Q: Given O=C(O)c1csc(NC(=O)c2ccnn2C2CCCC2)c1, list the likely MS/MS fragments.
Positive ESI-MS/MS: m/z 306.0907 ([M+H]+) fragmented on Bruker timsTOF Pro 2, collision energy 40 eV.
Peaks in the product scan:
95.0242;100 [C4H3N2O+],98.0065;10 [C4H4NS+],126.0017;43 [C5H4NOS+],128.0684;3,147.0074;3,160.0562;4,220.0163;6 [C9H6N3O2S+],220.0216;6,221.0119;4
CCS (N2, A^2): 173.6
